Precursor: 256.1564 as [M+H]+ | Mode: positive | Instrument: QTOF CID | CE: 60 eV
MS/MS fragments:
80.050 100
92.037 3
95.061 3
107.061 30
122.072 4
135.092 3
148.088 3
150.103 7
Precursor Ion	C14H18N5+
Formula	C14H17N5
Rdbe	9
Name	N-[(6-aminopyridin-2-yl)methyl]-5,6,7,8-tetrahydroquinazolin-4-amine
Smiles	Nc1cccc(CNc2ncnc3c2CCCC3)n1
